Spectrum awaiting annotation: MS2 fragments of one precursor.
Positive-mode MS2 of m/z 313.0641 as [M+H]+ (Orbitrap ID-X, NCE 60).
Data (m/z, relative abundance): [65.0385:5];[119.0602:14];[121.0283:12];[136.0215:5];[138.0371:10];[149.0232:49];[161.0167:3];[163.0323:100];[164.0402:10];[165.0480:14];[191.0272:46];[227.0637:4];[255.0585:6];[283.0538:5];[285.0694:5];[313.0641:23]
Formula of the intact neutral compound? C16H12N2O3S. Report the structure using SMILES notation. Cc1ccc2c(N)c(C(=O)c3ccc4c(c3)OCO4)sc2n1.
